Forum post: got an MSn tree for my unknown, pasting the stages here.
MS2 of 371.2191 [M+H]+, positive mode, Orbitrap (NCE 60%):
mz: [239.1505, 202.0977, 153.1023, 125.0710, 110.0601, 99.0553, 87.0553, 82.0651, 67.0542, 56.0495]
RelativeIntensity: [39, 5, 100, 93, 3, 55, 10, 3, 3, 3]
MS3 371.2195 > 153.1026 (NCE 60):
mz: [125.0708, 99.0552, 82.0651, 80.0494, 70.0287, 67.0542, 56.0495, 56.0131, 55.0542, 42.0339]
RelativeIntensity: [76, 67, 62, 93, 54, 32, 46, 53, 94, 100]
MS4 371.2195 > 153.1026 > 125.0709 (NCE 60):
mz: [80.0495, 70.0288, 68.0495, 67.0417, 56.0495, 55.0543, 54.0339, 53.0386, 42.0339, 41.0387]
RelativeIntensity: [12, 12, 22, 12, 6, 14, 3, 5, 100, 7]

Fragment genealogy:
C19H27N6O2+ -(C11H14N4O)-> C8H13N2O+ -(C2H4)-> C6H9N2O+
FORMULA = C19H26N6O2
NAME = N-[2-(2-methyl-1H-1,3-benzodiazol-1-yl)ethyl]-4-(2-oxoimidazolidin-1-yl)piperidine-1-carboxamide
SMILES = Cc1nc2ccccc2n1CCNC(=O)N1CCC(N2CCNC2=O)CC1
